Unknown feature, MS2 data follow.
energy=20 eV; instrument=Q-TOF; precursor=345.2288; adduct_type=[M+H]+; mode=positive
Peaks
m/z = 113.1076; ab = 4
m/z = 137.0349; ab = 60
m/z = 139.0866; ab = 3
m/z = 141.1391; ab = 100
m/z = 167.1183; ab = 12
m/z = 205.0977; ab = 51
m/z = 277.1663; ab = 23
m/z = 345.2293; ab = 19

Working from [M+H]+: M = 345.2288 - 1.0073 = 344.2215 Da.
There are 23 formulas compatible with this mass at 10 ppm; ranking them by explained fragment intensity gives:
C19H28N4O2 +0.9 ppm, 100%
C10H30FN8O2P +0.5 ppm, 70%
C9H26F2N10O2 +2.0 ppm, 70%
On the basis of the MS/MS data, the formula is C19H28N4O2 (+0.9 ppm; 8 rings and double bonds).
How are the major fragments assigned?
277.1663 C14H21N4O2+, loss of C5H8
205.0977 C11H13N2O2+, loss of C8H16N2
167.1183 C9H15N2O+, loss of C10H14N2O
141.1391 C8H17N2+, loss of C11H12N2O2
137.0349 C6H5N2O2+, loss of C13H24N2
113.1076 C6H13N2+, loss of C13H16N2O2
The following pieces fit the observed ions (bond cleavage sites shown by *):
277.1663 *Oc1ccc(NC(=O)N2CCC(N3CCCC3)C2)cn1
205.0977 *C(=O)Nc1ccc(OC2CCCC2)nc1
167.1183 *C(=O)N1CCC(N2CCCC2)C1
141.1391 *N1CCC(N2CCCC2)C1
Conclusion: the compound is C(=O)(Nc1ccc(OC2CCCC2)nc1)N1CCC(N2CCCC2)C1, formula C19H28N4O2.
FYI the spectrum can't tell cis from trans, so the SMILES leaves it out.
